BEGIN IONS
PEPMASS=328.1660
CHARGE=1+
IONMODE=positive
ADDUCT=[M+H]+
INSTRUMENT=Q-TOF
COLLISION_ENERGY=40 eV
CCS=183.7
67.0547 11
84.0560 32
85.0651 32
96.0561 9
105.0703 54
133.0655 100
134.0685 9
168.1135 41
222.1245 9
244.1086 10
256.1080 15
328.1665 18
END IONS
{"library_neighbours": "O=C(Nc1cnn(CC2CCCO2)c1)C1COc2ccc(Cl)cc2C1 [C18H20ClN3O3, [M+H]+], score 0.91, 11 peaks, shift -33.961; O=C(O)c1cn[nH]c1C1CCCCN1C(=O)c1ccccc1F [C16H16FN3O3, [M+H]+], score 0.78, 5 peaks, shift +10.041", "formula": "C18H21N3O3", "smiles": "O=C(Nc1cnn(CC2CCCO2)c1)C1COc2ccccc2C1", "name": "N-{1-[(oxolan-2-yl)methyl]-1H-pyrazol-4-yl}-3,4-dihydro-2H-1-benzopyran-3-carboxamide"}
